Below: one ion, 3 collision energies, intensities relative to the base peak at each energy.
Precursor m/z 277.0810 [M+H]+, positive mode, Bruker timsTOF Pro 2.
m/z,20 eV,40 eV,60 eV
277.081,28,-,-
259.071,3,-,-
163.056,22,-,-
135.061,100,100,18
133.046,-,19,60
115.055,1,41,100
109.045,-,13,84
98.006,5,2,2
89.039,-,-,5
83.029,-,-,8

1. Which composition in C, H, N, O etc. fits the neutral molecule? C14H13FN2OS
2. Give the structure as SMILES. C(NC(=O)C1(c2ccc(F)cc2)CC1)c1nccs1
